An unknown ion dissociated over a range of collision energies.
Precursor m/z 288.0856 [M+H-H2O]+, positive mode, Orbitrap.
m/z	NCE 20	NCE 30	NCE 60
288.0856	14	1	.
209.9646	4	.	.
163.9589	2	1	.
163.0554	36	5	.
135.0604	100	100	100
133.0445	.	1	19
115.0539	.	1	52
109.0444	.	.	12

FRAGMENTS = 163.0554 C10H8FO+; 135.0604 C9H8F+; 133.0445 C9H6F+; 115.0539 C9H7+; 109.0444 C7H6F+
FORMULA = C16H16FNO2S
SMILES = O=C(NCC(O)c1cccs1)C1(c2ccc(F)cc2)CC1
